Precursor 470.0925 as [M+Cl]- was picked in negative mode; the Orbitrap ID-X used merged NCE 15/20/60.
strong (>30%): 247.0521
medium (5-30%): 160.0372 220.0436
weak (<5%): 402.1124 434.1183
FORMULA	C21H20F3N3O2S
SMILES	CCN1C(=O)C(CC(=O)Nc2cccc(C)c2)SC1=Nc1cccc(C(F)(F)F)c1
